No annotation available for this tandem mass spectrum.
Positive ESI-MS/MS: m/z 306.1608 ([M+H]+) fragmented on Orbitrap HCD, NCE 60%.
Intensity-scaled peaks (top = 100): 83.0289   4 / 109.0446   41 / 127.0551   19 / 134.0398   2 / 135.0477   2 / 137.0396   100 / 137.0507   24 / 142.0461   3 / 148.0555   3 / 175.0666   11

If [M+H]+ is correct, the neutral compound is 306.1608 - 1.0073 = 305.1535 Da.
5 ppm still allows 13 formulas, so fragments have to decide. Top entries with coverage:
C16H20FN3O2 -1.4 ppm, 98%
C7H22F2N7O2P -1.8 ppm, 54%
C9H17F2N9O +3.6 ppm, 92%
C9H20FN9S -3.7 ppm, 34%
Formula C16H20FN3O2 matches the most product ion signal (-1.4 ppm, 8 rings plus double bonds).
Given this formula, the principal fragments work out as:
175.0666 C10H8FN2+, loss of C6H13NO2
137.0396 C8H6FO+, loss of C8H15N3O
109.0446 C7H6F+, loss of C9H15N3O2; fluorobenzyl
For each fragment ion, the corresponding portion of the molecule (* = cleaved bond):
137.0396 *C(=O)c1ccc(C)c(F)c1
109.0446 *c1ccc(C)c(F)c1
This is N-cyclopropyl-4-(3-fluoro-4-methylbenzoyl)piperazine-1-carboxamide (C16H20FN3O2): Cc1ccc(C(=O)N2CCN(C(=O)NC3CC3)CC2)cc1F
